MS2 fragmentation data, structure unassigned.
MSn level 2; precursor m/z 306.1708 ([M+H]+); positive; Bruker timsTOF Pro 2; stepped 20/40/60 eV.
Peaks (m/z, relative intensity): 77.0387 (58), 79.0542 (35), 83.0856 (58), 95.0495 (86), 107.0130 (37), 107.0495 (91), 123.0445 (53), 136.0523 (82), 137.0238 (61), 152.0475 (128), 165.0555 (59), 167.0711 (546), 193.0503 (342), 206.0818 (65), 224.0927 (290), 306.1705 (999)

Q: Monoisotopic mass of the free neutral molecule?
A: 305.1627
Q: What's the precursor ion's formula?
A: C17H24NO4+
Q: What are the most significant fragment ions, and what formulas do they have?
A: 224.0927 C11H14NO4+, 193.0503 C10H9O4+, 167.0711 C9H11O3+, 107.0495 C7H7O+, 95.0495 C6H7O+
Q: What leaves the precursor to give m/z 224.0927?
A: C6H10
Q: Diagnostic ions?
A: 77.0387 = phenyl
Q: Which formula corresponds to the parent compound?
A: C17H23NO4
Q: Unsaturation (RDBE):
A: 7
Q: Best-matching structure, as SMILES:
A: COc1cc(C(=O)N(C)C2CCCCC2)cc2c1OCCO2
